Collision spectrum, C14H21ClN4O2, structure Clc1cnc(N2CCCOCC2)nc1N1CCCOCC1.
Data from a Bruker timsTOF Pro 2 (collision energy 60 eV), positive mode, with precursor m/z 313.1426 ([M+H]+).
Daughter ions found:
127.0063 266
128.0015 239 C4H3ClN3+
154.0172 276 C6H5ClN3+
156.0328 424 C6H7ClN3+
169.0284 709
170.0487 448 C7H9ClN3+
183.0438 999
197.0593 621
